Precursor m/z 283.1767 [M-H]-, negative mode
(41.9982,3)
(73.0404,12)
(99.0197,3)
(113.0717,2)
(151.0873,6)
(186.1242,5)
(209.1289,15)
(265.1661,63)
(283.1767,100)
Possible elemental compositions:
C8H25ClN8O (0.0 ppm), C13H24N4O3 (-3.0 ppm), C13H27ClF2N2 (+3.1 ppm); 4 CHNOPSFCl formulas within 5 ppm
Elemental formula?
C13H24N4O3
Peak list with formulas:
265.1661 C13H21N4O2-; 209.1289 C11H17N2O2-; 186.1242 C8H16N3O2-; 151.0873 C8H11N2O-; 73.0404 C2H5N2O-
Loss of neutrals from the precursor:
H2O (water) to 265.1661
Which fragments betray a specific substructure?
41.9982 = cyanate
Anyone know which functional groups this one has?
amide, secondary amine, pyrrolidine
Predicted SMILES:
CC(C)CC(NC(=O)C1CCCN1)C(=O)NCC(N)=O
What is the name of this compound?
Melanostatin
Reported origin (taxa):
Streptomyces clavifer
MS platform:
Orbitrap ID-X
Energy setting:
NCE 20%
